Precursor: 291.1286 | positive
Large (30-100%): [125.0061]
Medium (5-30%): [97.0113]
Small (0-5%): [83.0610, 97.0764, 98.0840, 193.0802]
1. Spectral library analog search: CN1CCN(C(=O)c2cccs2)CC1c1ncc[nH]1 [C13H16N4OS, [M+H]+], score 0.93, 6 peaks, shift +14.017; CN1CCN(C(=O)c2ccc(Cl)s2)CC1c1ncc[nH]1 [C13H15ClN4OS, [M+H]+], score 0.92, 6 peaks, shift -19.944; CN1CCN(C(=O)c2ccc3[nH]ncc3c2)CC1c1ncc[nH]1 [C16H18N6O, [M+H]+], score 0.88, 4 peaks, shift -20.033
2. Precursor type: [M+H]+
3. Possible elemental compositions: C14H18N4OS (+4.1 ppm), C13H20ClFN2O2 (+5.5 ppm), C16H19ClN2O (+9.4 ppm); 29 CHNOPSFCl formulas within 10 ppm
4. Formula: C14H18N4OS
5. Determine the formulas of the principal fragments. 193.0802 C10H13N2S+, 125.0061 C6H5OS+, 98.0840 C5H10N2+, 97.0764 C5H9N2+, 97.0113 C5H5S+
6. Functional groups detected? amide; tertiary amine; piperazine; thiophene; imidazole
7. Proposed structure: Cc1ccc(C(=O)N2CCN(C)C(c3ncc[nH]3)C2)s1
8. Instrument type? Bruker timsTOF Pro 2
9. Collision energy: 60 eV
